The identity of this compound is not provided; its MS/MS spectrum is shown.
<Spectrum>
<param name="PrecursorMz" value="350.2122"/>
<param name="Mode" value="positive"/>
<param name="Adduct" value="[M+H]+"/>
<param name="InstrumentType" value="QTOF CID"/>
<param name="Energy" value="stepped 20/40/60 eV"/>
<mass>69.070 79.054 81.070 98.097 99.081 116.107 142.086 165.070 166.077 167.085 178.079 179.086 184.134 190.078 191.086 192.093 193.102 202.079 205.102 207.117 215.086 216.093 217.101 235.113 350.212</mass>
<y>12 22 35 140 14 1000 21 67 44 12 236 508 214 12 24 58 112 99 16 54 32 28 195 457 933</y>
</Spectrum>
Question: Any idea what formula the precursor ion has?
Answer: C23H28NO2+
Question: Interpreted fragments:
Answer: 235.113 C17H15O+; 184.134 C10H18NO2+; 179.086 C14H11+; 178.079 C14H10+; 116.107 C6H14NO+
Question: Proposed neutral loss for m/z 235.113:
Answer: C6H13NO
Question: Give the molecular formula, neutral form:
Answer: C23H27NO2
Question: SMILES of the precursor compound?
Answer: O=C(CCCc1ccc2c(c1)-c1ccccc1C2)N1CCC(CO)CC1
